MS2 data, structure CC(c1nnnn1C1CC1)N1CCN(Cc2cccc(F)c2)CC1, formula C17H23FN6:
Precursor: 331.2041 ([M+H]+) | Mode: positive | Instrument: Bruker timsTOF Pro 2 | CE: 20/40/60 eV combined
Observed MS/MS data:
BEGIN PEAKS
{84.0819, 0.070} C5H10N+
{97.0769, 0.029} C5H9N2+
{109.0458, 0.223} C7H6F+
{112.1002, 0.039} C6H12N2+
{164.0879, 0.092} C10H11FN+
{221.1460, 1.000} C13H18FN2+
END PEAKS
CCS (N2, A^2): 175.7
